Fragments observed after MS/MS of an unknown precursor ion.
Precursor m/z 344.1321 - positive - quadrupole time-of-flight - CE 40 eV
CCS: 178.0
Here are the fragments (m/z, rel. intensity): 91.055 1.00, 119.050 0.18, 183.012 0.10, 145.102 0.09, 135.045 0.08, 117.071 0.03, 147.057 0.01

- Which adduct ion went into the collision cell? [M+H]+
- Fragment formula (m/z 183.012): C8H7O3S+
- Diagnostic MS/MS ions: 91.055 = benzyl/tropylium
- Formula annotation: C19H21NO3S
- Give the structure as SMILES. O=S(=O)(NCC1(c2ccccc2)CCC1)c1ccc2c(c1)CCO2
